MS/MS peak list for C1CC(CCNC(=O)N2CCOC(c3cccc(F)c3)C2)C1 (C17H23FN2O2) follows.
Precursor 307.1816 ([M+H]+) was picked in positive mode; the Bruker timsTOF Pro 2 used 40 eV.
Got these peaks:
[109.045,39%] "C7H6F+"
[123.061,25%] "C8H8F+"
[136.056,30%] "C8H7FN+"
[137.066,42%]
[138.072,53%] "C8H9FN+"
[147.060,30%] "C10H8F+"
[164.088,54%] "C10H11FN+"
[182.098,100%] "C10H13FNO+"
